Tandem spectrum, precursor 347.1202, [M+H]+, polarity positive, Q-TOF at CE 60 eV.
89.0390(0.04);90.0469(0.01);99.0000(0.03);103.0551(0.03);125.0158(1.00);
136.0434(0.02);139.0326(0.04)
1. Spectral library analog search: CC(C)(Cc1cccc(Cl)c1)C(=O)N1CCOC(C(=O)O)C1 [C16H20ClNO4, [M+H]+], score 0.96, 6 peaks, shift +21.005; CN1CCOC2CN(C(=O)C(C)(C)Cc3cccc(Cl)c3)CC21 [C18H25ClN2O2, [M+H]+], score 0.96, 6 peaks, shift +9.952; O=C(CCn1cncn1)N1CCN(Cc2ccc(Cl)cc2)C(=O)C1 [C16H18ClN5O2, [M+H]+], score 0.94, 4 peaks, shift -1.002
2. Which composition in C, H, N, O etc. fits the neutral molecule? C15H23ClN2O3S
3. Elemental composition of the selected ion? C15H24ClN2O3S+
4. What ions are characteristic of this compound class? 125.0158 = chlorobenzyl
5. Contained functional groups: amide; sulfonamide; benzene ring; aryl chloride
6. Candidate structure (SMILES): CC(C)(NS(C)(=O)=O)C(=O)NCC(C)(C)c1ccccc1Cl
7. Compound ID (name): N-[2-(2-chlorophenyl)-2-methylpropyl]-2-methanesulfonamido-2-methylpropanamide
